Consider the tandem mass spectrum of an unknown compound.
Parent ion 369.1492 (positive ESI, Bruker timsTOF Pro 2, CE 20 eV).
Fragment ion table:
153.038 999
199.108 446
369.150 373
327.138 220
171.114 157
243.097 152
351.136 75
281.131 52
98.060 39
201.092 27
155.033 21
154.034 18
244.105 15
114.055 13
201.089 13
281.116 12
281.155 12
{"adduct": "[M+H]+", "formula": "C17H24N2O5S", "smiles": "CCc1sc(C(=O)N2CCOC(CN(CC(=O)O)C(C)=O)C2)cc1C", "name": "2-(N-{[4-(5-ethyl-4-methylthiophene-2-carbonyl)morpholin-2-yl]methyl}acetamido)acetic acid"}
